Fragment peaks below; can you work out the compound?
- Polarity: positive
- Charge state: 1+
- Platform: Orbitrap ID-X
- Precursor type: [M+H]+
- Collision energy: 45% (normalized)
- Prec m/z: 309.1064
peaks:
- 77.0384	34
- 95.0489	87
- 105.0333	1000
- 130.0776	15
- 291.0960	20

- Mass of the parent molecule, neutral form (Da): 308.0983
- The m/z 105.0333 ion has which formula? C7H5O+
- Product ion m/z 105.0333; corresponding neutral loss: C11H12N2S
- Do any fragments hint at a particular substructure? 105.0333 = benzoyl; 77.0384 = phenyl
- Formula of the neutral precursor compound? C18H16N2OS
- Annotated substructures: amide; benzene ring; thiazole
- Resolved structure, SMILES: Cc1ccc(-c2csc(NC(=O)c3ccccc3)n2)c(C)c1
- Name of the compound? INH1
